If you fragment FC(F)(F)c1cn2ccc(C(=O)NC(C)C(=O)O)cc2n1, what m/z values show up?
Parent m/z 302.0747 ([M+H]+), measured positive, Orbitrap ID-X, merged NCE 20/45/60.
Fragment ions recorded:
m/z | RA
:--- | :---
302.0746 | 100
256.0693 | 79
228.0746 | 52
186.0401 | 46
208.0684 | 17
236.0632 | 14
167.0417 | 14
